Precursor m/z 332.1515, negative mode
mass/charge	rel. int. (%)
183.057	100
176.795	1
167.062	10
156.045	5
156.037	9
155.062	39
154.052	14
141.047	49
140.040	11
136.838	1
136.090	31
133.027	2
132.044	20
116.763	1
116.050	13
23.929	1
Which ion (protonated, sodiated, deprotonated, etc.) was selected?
[M-H]-
Which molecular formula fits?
C19H19N5O
Suggested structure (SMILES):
Cc1nc(C)c(C)c(N2CC(C#N)C3(C2)C(=O)Nc2ccccc23)n1
Instrument:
Bruker timsTOF Pro 2
CE:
60 eV
CCS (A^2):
275.5
